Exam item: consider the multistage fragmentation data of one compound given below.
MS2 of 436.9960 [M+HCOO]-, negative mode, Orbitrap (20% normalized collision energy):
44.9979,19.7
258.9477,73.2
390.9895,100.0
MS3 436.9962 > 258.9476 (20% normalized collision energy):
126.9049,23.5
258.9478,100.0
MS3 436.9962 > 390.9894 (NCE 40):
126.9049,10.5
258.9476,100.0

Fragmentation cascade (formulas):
C12H14IN4O6- -(CH2O2)-> C11H12IN4O4-
Q: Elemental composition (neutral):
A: C11H13IN4O4
Q: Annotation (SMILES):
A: Nc1ncnc2c1c(I)cn2C1OC(CO)C(O)C1O
Q: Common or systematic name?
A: 5-Iodotubercidin
